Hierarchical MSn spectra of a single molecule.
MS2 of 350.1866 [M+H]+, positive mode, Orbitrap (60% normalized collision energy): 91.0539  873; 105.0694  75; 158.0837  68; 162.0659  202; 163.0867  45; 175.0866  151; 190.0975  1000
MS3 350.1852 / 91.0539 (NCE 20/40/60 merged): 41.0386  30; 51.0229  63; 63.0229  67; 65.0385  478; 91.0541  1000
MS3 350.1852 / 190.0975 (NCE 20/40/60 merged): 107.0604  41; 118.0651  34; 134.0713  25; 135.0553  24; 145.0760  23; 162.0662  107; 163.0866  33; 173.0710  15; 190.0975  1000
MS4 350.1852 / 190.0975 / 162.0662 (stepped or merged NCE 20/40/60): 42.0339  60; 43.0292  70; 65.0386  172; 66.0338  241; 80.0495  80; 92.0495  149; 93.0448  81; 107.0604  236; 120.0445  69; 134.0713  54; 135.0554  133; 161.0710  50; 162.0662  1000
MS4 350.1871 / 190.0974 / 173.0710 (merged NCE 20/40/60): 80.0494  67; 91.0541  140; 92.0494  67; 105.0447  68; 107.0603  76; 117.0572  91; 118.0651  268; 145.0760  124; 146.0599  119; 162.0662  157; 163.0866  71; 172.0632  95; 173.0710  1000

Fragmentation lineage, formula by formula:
C21H24N3O2+, minus C14H17N3O2 gives C7H7+
C21H24N3O2+, minus C11H12O gives C10H12N3O+, minus C2H4 gives C8H8N3O+
C21H24N3O2+, minus C11H12O gives C10H12N3O+, minus H3N gives C10H9N2O+
Q: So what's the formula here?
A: C21H23N3O2
Q: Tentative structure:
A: CC(C)C(c1ccccc1)c1nc(-c2c3n(c(C)cc2=O)CCC3)no1
